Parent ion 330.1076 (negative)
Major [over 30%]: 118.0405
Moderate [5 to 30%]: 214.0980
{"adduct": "[M+HCOO]-", "candidate_formulas": "C13H14F3N3O (+1.8 ppm), C10H15N5O5 (+7.3 ppm), C10H23NO4S2 (+8.9 ppm); 28 CHNOPSFCl formulas within 10 ppm", "formula": "C13H14F3N3O", "smiles": "N#Cc1cnccc1N1CCCC(O)(C(F)(F)F)CC1", "name": "4-[4-hydroxy-4-(trifluoromethyl)azepan-1-yl]pyridine-3-carbonitrile", "instrument": "Bruker timsTOF Pro 2", "collision_energy": "40 eV", "ccs": "177.8"}
